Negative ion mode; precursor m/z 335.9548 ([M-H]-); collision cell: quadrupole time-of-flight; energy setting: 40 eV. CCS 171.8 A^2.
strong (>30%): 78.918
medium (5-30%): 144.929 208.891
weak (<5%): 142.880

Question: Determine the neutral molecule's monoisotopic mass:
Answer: 336.9620
Question: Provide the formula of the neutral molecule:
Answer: C10H12BrNO5S
Question: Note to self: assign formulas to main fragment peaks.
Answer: 208.891 C4H2BrO3S-; 144.929 C4H2BrO-; 78.918 Br-
Question: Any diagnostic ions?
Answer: 78.918 = bromide
Question: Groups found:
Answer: carboxylic acid, sulfonamide, pyrrolidine, furan, aryl bromide
Question: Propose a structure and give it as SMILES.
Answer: CC1(C(=O)O)CCCN1S(=O)(=O)c1ccc(Br)o1
Question: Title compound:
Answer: (2S)-1-[(5-bromofuran-2-yl)sulfonyl]-2-methylpyrrolidine-2-carboxylic acid
